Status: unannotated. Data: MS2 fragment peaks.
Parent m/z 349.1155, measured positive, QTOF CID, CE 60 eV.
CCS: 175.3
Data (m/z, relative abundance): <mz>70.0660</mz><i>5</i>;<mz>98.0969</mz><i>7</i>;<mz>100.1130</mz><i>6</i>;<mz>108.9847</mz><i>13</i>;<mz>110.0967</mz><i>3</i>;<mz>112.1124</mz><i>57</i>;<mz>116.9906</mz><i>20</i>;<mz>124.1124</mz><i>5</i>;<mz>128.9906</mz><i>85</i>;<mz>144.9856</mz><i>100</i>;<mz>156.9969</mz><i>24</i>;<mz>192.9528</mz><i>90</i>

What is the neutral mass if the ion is [M+H]+? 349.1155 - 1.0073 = 348.1082 Da.
Considering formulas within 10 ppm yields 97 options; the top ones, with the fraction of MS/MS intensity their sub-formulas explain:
C10H19F3N4O4S +0.9 ppm, 70%
C9H17F4N6O2P -1.3 ppm, 67%
C15H22ClFN2O2S +2.2 ppm, 97%
C14H22FN2O3PS +2.7 ppm, 94%
C9H18F2N4O8 -3.0 ppm, 68%
Formula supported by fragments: C15H22ClFN2O2S, +2.2 ppm, RDBE 5.
Product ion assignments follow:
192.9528 C6H3ClFO2S+, loss of C9H20N2
128.9906 C6H3ClF+, loss of C9H20N2O2S
112.1124 C7H14N+, loss of C8H9ClFNO2S
100.1130 C6H14N+, loss of C9H9ClFNO2S
98.0969 C6H12N+, loss of C9H11ClFNO2S
Observed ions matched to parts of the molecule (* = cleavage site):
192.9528 *S(=O)(=O)c1ccc(Cl)cc1F
128.9906 *c1ccc(Cl)cc1F
112.1124 *CN1CCC(C)CC1
100.1130 *N1CCC(C)CC1
Formula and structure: C15H22ClFN2O2S; C(CCNS(=O)(=O)c1ccc(Cl)cc1F)N1CCC(C)CC1
